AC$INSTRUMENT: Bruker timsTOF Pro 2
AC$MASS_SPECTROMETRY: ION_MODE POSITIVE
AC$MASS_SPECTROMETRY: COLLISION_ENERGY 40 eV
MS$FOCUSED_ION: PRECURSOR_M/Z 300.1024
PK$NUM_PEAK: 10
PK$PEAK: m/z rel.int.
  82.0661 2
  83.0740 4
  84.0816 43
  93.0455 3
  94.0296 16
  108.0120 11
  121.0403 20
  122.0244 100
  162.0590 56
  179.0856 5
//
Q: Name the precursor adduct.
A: [M+H]+
Q: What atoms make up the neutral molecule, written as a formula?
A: C12H17N3O4S
Q: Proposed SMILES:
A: CS(=O)(=O)N1CCCC(NC(=O)c2cccnc2O)C1
